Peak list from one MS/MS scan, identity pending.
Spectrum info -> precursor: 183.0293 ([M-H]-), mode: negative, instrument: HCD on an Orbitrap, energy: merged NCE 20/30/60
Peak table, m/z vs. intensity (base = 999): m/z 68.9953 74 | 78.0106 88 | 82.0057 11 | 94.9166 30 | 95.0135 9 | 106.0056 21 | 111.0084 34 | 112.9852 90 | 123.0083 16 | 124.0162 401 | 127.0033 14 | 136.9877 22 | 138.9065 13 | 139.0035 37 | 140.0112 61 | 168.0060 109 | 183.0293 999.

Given [M-H]-, one obtains M = 183.0293 + 1.0073 = 184.0366 Da.
3 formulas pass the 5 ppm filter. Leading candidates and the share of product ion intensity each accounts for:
C6H10F2O2S -2.1 ppm, 68%
C8H8O5 -3.2 ppm, 80%
C9H9FOS +4.1 ppm, 9%
C8H8O5 (-3.2 ppm, RDBE 5) gives the best fit to the product ions.
Sub-formulas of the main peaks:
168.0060 C7H4O5-, loss of a methyl radical (CH3)
140.0112 C6H4O4-, loss of C2H3O
139.0035 C6H3O4-, loss of C2H4O
124.0162 C6H4O3-, loss of C2H3O2
78.0106 C5H2O-, loss of C3H5O4
Cleavage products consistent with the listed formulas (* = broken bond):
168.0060 *OC(=O)c1cc(O)c(O)c(O)c1
124.0162 *c1cc(O)c(O)c(O)c1
Natural-product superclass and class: Shikimates and Phenylpropanoids / Phenolic acids (C6-C1)
Reported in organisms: Haematoxylum campechianum, Paeonia emodi, Galphimia glauca, among others
The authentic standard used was Methyl gallate, C8H8O5, SMILES COC(=O)c1cc(O)c(O)c(O)c1.
Positional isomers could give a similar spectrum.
